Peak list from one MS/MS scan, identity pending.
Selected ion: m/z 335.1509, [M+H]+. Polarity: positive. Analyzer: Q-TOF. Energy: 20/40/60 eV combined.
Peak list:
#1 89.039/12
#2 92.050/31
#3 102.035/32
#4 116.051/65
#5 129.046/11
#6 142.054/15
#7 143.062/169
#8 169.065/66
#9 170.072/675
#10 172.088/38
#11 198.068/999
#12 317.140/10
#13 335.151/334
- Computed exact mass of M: 334.1430
- Assign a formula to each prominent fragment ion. 198.068 C11H8N3O+; 172.088 C10H10N3+; 170.072 C10H8N3+; 116.051 C8H6N+; 102.035 C7H4N+; 92.050 C6H6N+
- What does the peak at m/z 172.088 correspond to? C10H10N3+
- Candidate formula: C19H18N4O2
- Please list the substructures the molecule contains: amide, aniline nitrogen, benzene ring
- Suggested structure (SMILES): CCOc1cccc(NC(=O)c2cccc(Nc3cnccn3)c2)c1
